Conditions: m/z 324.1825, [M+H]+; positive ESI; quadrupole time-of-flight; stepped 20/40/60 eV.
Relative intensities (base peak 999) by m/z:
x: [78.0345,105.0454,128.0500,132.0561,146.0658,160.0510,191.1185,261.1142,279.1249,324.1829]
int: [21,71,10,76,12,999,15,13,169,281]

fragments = 279.1249 C16H15N4O+; 160.0510 C8H6N3O+; 132.0561 C7H6N3+
neutral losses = C2H7N (dimethylamine or ethylamine) to 279.1249
formula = C18H21N5O
groups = amide; tertiary amine; benzene ring; pyrazole; pyrimidine
name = N-{2-[2-(dimethylamino)ethyl]phenyl}-5-methylpyrazolo[1,5-a]pyrimidine-3-carboxamide
smiles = Cc1ccn2ncc(C(=O)Nc3ccccc3CCN(C)C)c2n1
